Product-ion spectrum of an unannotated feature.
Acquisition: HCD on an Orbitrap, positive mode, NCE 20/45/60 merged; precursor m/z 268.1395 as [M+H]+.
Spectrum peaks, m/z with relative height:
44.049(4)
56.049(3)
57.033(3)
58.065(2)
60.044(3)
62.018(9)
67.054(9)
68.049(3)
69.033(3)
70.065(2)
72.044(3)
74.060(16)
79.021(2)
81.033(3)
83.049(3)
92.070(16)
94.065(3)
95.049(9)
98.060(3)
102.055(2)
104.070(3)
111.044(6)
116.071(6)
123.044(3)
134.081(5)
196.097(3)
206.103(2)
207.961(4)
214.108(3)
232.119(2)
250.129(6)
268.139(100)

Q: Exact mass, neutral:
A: 267.1318
Q: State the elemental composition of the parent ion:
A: C10H22NO7+
Q: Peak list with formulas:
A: 250.129 C10H20NO6+, 116.071 C5H10NO2+, 111.044 C6H7O2+, 92.070 C3H10NO2+, 74.060 C3H8NO+
Q: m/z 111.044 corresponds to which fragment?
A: C6H7O2+
Q: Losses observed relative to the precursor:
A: H2O (water) to 250.129
Q: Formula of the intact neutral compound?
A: C10H21NO7
Q: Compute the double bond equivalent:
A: 1
Q: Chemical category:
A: Organic oxygen compounds > Organooxygen compounds > Alcohols and polyols
Q: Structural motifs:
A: alcohol; secondary amine
Q: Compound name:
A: voglibose
Q: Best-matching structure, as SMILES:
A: OCC(CO)NC1CC(O)(CO)C(O)C(O)C1O
